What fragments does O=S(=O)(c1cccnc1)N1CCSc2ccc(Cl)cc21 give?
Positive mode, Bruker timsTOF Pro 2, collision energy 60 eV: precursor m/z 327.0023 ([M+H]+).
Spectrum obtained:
79.041 999 C5H5N+
108.003 55 C6H4S+
117.058 66 C8H7N+
149.030 108 C8H7NS+
151.018 169
169.983 199 C7H5ClNS+
